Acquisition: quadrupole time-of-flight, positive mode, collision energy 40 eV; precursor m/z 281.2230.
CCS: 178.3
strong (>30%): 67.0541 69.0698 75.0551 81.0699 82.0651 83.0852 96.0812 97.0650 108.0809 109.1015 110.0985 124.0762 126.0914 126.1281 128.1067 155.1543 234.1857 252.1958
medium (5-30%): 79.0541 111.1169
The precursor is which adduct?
[M+H]+
Formula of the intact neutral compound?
C16H28N2O2
Tentative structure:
O=C(NCCC1CCCCC1)C1NCC12CCOCC2
What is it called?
N-(2-cyclohexylethyl)-7-oxa-2-azaspiro[3.5]nonane-1-carboxamide
